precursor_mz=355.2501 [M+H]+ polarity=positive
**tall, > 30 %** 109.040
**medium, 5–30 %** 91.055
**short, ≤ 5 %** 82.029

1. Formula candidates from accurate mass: C18H31FN4O2 (-0.8 ppm), C21H30N4O (+2.4 ppm), C11H31FN10S (-2.7 ppm), C18H36F2O2S (+6.8 ppm); 21 CHNOPSFCl formulas within 10 ppm
2. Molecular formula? C21H30N4O
3. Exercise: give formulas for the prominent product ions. 109.040 C5H5N2O+, 91.055 C7H7+
4. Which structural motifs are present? amide; tertiary amine; benzene ring; pyrrolidine; pyrazole
5. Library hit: N-(1-benzyl-5-methylpyrrolidin-3-yl)-1-tert-butyl-5-methyl-1H-pyrazole-4-carboxamide
6. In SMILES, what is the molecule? Cc1c(C(=O)NC2CC(C)N(Cc3ccccc3)C2)cnn1C(C)(C)C
7. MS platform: Bruker timsTOF Pro 2
8. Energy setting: 60 eV
9. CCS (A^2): 193.7
